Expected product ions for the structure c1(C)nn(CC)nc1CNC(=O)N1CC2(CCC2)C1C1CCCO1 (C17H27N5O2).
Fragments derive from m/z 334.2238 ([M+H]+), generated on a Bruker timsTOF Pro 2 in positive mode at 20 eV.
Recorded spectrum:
**over 30%** 124.088 [C6H10N3+]; 168.139 [C10H18NO+]; 334.224 [C17H28N5O2+]
**5 to 30%** 141.114 [C6H13N4+]; 150.128 [C10H16N+]; 151.113 [C10H15O+]; 167.093 [C7H11N4O+]; 194.119 [C11H16NO2+]; 291.219
**up to 5%** 109.065 [C7H9O+]; 196.120 [C8H14N5O+]; 264.182 [C13H22N5O+]
CCS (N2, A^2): 183.2
